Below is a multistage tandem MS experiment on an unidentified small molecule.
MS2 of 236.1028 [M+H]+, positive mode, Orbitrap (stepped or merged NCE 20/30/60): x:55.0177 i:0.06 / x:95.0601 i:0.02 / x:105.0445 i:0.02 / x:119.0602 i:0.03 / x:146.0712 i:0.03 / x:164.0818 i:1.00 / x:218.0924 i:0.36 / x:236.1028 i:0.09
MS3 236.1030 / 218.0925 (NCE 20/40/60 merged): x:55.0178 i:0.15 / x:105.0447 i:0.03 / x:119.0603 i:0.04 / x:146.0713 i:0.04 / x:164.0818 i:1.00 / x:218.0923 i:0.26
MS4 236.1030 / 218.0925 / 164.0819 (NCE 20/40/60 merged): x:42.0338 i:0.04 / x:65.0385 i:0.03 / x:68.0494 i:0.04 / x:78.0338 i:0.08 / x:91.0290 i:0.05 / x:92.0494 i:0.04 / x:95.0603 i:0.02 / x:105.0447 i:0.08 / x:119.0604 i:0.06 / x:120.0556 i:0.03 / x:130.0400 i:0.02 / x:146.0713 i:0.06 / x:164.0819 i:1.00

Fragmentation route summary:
C11H14N3O3+, minus H2O gives C11H12N3O2+, minus C3H2O gives C8H10N3O+
{"formula": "C11H13N3O3", "smiles": "Cc1cc(=O)n(CCC(=O)O)c2nn(C)cc12"}
